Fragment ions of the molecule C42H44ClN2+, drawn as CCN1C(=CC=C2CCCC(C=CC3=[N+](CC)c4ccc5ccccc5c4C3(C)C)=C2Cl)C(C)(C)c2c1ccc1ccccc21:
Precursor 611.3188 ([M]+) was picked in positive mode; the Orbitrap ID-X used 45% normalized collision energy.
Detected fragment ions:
196.1125 (199), 208.1126 (187), 222.1282 (999), 224.1437 (421), 234.1283 (431), 236.1439 (491), 298.1599 (172), 322.1602 (186), 336.1753 (375), 545.2953 (399), 581.2718 (800), 596.2958 (194)
